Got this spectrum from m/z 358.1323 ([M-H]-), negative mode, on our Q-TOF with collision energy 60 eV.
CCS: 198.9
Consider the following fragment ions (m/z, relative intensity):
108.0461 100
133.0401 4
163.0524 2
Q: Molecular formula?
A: C19H22ClN3O2
Q: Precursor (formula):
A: C19H21ClN3O2-
Q: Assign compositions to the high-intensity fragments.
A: 133.0401 C7H5N2O-; 108.0461 C6H6NO-
Q: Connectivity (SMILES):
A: Cc1cc(=O)[nH]cc1C(=O)NCC1CCN(c2cc(Cl)ccc2C)C1
